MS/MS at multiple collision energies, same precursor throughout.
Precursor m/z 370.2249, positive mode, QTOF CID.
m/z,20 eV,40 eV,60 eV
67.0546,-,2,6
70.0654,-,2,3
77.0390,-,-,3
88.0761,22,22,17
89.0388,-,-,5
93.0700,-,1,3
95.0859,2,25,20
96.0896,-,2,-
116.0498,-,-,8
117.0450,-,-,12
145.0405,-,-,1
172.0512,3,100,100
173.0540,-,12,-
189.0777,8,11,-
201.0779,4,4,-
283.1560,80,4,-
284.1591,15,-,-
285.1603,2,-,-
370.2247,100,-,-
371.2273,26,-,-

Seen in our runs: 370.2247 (C20H28N5O2+) tops the low-energy scan, 172.0512 (C9H6N3O+) tops the high-energy scan.
adduct	[M+H]+
fragments	283.1560 C16H19N4O+, 189.0777 C9H9N4O+, 172.0512 C9H6N3O+, 95.0859 C7H11+, 88.0761 C4H10NO+
formula	C20H27N5O2
smiles	O=C(NCC1(N2CCOCC2)CCCCC1)c1cnn(-c2ccccc2)n1
